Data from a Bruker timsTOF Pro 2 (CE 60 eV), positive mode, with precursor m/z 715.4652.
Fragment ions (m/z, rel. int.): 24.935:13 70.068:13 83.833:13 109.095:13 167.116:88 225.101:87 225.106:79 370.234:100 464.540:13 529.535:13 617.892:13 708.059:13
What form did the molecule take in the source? [2M+Na]+. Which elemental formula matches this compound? C19H30N4O2. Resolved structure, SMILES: CN(CCN1CCOCC1)C(=O)NC1CCCN(c2ccccc2)C1.
